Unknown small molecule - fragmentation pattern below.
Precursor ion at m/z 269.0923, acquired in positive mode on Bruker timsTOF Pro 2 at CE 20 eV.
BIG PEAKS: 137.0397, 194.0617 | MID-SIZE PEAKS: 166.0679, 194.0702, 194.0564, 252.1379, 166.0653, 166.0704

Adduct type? [M+H]+. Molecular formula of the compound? C12H13FN2O4. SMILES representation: Cc1ccc(F)c(C(=O)NCC(=O)NCC(=O)O)c1.
